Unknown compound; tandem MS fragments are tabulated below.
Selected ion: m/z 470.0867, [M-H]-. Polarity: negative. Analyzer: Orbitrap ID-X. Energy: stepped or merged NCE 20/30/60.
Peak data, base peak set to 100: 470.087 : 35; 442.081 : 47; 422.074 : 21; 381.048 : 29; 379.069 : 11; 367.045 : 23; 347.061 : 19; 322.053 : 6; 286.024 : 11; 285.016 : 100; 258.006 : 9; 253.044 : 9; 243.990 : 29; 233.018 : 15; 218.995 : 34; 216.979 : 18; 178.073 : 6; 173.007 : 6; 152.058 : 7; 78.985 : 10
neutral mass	471.0959
formula	C17H19F2N7O3S2
rdbe	11
smiles	Cc1nc(NC(=O)NCCc2nnn(CCF)n2)sc1-c1ccc(S(C)(=O)=O)c(F)c1
name	NVP-QAV-572
